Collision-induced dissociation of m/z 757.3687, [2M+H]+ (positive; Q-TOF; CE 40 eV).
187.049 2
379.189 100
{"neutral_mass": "378.1804", "formula": "C20H22N6O2", "fragments": "379.189 C20H23N6O2+", "smiles": "Cc1ccc(N2CCCC(NC(=O)c3ccc(-n4cc[nH]c4=O)cc3)C2)nn1", "name": "N-[1-(6-methylpyridazin-3-yl)piperidin-3-yl]-4-(2-oxo-2,3-dihydro-1H-imidazol-1-yl)benzamide"}
